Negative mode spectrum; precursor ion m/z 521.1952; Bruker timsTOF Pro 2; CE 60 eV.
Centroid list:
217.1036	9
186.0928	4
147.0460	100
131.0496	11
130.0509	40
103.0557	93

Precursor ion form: [2M-H]-
Which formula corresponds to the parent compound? C14H15NO4
Formula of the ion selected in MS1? C28H29N2O8-
What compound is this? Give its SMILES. C1c2ccccc2C1C(=O)N1CCOCC1C(=O)O
Compound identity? 4-{bicyclo[4.2.0]octa-1,3,5-triene-7-carbonyl}morpholine-3-carboxylic acid
